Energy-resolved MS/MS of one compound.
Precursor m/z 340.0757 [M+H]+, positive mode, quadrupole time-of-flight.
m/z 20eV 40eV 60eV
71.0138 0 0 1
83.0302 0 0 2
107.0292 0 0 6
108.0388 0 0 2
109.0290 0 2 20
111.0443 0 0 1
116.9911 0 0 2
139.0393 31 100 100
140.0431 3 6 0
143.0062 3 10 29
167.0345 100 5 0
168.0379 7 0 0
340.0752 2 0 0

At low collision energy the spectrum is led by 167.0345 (C8H7O4+); at high energy, 139.0393 (C7H7O3+) takes over.
1. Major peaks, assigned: 167.0345 C8H7O4+, 143.0062 C7H5ClF+, 139.0393 C7H7O3+, 109.0290 C6H5O2+
2. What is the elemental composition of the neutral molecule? C16H15ClFNO4
3. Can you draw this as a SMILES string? O=C(COc1c(C)occc1=O)N(C)Cc1ccc(F)c(Cl)c1
